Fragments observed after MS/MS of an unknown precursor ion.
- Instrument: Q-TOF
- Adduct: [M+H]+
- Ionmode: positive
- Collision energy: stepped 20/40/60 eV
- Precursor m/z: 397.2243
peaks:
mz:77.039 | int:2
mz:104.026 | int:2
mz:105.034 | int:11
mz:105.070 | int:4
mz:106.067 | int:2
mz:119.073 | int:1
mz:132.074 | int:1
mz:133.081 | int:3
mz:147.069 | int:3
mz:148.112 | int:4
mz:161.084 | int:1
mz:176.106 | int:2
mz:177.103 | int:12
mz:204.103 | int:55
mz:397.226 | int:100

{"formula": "C22H28N4O3", "smiles": "CCN(CC)C(=O)c1ccc(C(=O)NCc2cccc(N3CCOCC3)n2)cc1"}
